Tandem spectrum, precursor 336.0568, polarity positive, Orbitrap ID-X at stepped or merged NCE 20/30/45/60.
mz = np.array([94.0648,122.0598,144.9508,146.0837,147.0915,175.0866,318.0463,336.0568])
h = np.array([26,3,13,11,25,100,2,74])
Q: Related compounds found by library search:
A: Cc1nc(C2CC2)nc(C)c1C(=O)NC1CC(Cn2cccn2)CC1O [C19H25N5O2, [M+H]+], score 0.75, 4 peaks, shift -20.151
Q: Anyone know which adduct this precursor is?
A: [M+H]+
Q: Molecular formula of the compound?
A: C15H14ClN3O2S
Q: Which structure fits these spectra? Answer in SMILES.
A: Cn1cc(-c2ccco2)nc1CCNC(=O)c1ccc(Cl)s1
